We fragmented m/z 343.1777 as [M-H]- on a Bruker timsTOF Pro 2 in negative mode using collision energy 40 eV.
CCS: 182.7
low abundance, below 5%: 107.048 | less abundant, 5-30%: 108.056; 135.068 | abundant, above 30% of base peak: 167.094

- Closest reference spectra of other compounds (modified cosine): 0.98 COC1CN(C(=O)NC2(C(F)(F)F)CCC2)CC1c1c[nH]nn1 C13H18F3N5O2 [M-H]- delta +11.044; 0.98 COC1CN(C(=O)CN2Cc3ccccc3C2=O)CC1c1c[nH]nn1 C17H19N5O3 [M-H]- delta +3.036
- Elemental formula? C18H24N4O3
- Which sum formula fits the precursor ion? C18H23N4O3-
- What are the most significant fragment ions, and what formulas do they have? 167.094 C7H11N4O-, 135.068 C6H7N4-, 108.056 C5H6N3-
- Suggested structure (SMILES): COC1CN(C(=O)Cc2cccc(OC(C)C)c2)CC1c1c[nH]nn1
